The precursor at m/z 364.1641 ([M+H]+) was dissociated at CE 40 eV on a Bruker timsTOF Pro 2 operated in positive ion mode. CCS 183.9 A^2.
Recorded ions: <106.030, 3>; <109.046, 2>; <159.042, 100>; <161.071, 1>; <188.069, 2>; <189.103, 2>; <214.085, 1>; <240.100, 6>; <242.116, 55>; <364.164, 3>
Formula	C19H20F3N3O
Smiles	O=C(NC1CCN(Cc2cccc(C(F)(F)F)c2)CC1)c1ccncc1
